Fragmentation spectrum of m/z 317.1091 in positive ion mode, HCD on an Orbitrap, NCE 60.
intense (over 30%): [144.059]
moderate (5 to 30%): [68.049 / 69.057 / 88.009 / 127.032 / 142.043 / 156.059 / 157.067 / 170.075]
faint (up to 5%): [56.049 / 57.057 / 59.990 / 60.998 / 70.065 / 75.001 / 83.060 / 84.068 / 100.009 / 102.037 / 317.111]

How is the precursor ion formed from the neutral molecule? [M+H]+
neutral_monoisotopic_mass: 316.1028
Elemental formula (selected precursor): C12H21N4O2S2+
Annotated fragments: 170.075 C7H12N3S+; 157.067 C6H11N3S+; 156.059 C6H10N3S+; 144.059 C5H10N3S+; 142.043 C5H8N3S+; 127.032 C5H7N2S+; 69.057 C4H7N+; 68.049 C4H6N+
Write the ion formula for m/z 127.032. C5H7N2S+
Proposed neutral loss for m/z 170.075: C5H9NO2S
Which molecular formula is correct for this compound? C12H20N4O2S2
Compute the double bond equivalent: 5
Functional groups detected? aniline nitrogen; sulfonamide; piperazine
2D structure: CC(C)c1nnc(N2CCN(S(=O)(=O)C3CC3)CC2)s1
Identified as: 1-(cyclopropanesulfonyl)-4-[5-(propan-2-yl)-1,3,4-thiadiazol-2-yl]piperazine
